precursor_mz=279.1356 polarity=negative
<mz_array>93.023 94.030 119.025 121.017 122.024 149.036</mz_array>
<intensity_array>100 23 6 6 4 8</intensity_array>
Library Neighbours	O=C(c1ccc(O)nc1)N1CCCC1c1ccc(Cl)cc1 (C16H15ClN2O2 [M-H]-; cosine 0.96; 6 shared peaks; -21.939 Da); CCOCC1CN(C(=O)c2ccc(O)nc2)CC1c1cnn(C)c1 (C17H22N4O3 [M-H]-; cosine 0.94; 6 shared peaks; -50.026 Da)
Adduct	[M-H]-
Formula	C14H20N2O4
Groups	amide; methoxy; pyridine; morpholine
Smiles	COCC1CN(C(=O)c2ccc(O)nc2)CC(C)(C)O1
Instrument	Bruker timsTOF Pro 2
Collision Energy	60 eV
Ccs	173.4
